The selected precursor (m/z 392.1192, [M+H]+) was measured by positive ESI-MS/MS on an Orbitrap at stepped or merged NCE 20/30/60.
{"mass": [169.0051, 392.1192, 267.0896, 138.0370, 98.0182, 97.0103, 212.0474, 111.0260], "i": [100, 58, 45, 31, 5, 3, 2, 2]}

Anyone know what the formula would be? C19H22ClN3O2S. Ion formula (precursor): C19H23ClN3O2S+. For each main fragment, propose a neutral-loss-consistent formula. 267.0896 C13H16ClN2O2+; 169.0051 C8H6ClO2+; 138.0370 C7H8NS+. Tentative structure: COc1ccc(Cl)cc1C(=O)N1CCN(Cc2nc(C3CC3)cs2)CC1.
